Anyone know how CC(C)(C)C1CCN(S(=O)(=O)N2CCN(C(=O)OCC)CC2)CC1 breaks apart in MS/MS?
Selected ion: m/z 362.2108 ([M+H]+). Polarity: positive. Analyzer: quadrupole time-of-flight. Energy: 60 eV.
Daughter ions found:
mz = { 69.070, 70.066, 82.065, 83.061, 84.081, 97.102, 126.128, 140.144 };
height = { 230, 321, 471, 499, 999, 192, 725, 693 };
ann = ["C5H9+", "C4H8N+", "C5H8N+", "C4H7N2+", "C5H10N+", "C7H13+", "C8H16N+", "C9H18N+"]
CCS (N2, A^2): 183.9
